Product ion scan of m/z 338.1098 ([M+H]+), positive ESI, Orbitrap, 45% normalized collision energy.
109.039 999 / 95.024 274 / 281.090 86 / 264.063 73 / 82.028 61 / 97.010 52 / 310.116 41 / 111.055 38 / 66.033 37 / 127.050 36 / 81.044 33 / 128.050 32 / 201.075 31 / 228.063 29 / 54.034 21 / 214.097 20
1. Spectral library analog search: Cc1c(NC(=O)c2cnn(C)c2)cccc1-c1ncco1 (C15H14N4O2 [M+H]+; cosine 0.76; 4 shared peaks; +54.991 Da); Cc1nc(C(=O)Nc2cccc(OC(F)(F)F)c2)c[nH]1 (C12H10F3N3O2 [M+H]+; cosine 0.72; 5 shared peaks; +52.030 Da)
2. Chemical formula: C16H14F3N3O2
3. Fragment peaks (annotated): 310.116 C15H15F3N3O+, 109.039 C5H5N2O+, 95.024 C4H3N2O+
4. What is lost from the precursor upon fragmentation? CO (carbon monoxide) to 310.116
5. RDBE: 10
6. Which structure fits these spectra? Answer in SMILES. COc1nccc(C(=O)N2CCC(C(F)(F)F)c3ccccc32)n1
